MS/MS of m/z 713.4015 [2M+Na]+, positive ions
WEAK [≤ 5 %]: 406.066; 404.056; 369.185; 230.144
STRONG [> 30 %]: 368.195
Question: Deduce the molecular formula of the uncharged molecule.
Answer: C19H27N3O3
Question: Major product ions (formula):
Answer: 368.195 C19H27N3NaO3+
Question: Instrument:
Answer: Bruker timsTOF Pro 2
Question: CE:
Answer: 60 eV
Question: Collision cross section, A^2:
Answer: 269.4
